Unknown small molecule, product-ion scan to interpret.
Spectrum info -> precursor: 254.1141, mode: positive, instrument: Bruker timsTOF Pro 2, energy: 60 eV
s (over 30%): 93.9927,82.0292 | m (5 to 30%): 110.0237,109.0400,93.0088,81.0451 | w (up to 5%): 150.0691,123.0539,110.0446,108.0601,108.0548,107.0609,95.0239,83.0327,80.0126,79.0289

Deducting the [M+H]+ adduct from the precursor gives 254.1141 - 1.0073 = 253.1068 Da.
Candidate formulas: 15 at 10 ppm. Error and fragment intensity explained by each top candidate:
C11H15N3O4 +2.2 ppm, 97%
C12H11N7 -3.0 ppm, 68%
C9H17F2N3OS +3.1 ppm, 63%
C9H12FN7O -7.6 ppm, 77%
C10H18F2NO2P +9.9 ppm, 49%
Peak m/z 93.9927 is consistent with C4NO2+, a subformula of C11H15N3O4 but not of C9H12FN7O.
The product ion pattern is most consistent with C11H15N3O4 (mass error +2.2 ppm, RDBE 6).
Breaking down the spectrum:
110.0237 C5H4NO2+, loss of C6H12N2O2
109.0400 C5H5N2O+, loss of C6H11NO3
93.9927 C4NO2+, loss of C7H16N2O2
93.0088 C4HN2O+, loss of C7H15NO3
82.0292 C4H4NO+, loss of C7H12N2O3
81.0451 C4H5N2+, loss of C7H11NO4
79.0289 C4H3N2+, loss of C7H13NO4
All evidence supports C11H15N3O4 with the connectivity COCc1nocc1C(=O)NC1CN(C(C)=O)C1.
